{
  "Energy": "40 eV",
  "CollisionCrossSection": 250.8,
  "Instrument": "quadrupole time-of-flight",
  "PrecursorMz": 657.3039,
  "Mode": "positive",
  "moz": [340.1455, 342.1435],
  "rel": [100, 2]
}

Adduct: [2M+Na]+
Formula: C17H23N3OS
Fragments: 340.1455 C17H23N3NaOS+
